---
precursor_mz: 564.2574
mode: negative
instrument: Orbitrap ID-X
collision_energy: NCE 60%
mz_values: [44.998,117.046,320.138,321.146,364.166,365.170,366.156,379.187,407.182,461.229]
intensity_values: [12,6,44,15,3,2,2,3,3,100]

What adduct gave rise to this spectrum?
[M+HCOO]-
Molecular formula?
C27H33N7O4
Translate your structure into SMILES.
CNC(=O)Nc1ccc(-c2nc(N3CC4CCC(C3)O4)c3cnn(C4CCC5(CC4)OCCO5)c3n2)cc1
